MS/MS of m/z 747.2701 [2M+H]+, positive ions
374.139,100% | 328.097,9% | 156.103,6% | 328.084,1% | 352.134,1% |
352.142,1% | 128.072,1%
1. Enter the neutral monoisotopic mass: 373.1308
2. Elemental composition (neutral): C15H23N3O6S
3. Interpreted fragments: 156.103 C8H14NO2+
4. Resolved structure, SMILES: CCOC(=O)N1CCC(NS(=O)(=O)c2cc(C(=O)OC)n(C)c2)CC1
5. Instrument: Bruker timsTOF Pro 2
6. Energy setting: 20 eV
7. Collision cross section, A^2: 259.2
